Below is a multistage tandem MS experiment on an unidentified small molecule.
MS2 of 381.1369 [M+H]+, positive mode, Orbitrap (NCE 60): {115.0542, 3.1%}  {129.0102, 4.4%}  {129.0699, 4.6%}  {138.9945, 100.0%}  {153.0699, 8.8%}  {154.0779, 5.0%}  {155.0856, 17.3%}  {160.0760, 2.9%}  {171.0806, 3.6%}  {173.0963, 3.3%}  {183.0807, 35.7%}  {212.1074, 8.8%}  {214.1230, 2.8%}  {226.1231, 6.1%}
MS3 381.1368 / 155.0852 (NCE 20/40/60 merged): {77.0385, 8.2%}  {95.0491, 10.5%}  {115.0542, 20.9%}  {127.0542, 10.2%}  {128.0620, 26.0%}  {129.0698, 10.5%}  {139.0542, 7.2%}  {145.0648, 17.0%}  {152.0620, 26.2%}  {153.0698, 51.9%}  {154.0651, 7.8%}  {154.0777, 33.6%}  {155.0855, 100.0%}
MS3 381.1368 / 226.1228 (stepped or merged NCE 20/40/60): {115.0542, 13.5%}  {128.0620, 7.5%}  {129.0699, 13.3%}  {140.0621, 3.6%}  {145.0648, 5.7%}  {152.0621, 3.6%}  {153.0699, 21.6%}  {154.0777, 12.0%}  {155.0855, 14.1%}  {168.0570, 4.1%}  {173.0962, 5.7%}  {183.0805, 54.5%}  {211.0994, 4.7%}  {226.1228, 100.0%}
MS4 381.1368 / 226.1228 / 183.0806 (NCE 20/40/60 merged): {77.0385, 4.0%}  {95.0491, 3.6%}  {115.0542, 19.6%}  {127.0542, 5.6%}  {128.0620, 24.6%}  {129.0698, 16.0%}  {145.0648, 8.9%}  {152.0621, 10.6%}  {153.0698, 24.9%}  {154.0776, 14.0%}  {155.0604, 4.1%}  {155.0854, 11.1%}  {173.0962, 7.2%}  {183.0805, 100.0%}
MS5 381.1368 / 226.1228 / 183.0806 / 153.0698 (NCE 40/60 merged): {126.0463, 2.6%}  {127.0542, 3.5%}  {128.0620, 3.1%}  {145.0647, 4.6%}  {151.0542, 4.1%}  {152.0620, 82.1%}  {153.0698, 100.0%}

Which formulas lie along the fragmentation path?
C22H22ClN2O2+, minus C10H11ClN2O2 gives C12H11+
C22H22ClN2O2+, minus C7H6ClNO gives C15H16NO+, minus C2H5N gives C13H11O+, minus CH2O gives C12H9+
1. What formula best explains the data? C22H21ClN2O2
2. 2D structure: c1(C=C2CCN(C(=O)c3ccc(Cl)cc3)CC2)ccc(C2=NCCO2)cc1
